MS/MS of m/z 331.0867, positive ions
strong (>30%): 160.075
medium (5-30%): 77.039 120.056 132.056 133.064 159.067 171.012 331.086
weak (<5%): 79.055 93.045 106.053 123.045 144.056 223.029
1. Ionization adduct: [M+H]+
2. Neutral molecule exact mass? 330.0787
3. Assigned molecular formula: C15H14N4O3S
4. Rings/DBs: 11
5. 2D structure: c1(-n2cccn2)ncccc1NS(=O)(=O)c1ccccc1OC
6. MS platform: Bruker timsTOF Pro 2
7. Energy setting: stepped 20/40/60 eV
8. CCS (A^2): 166.7
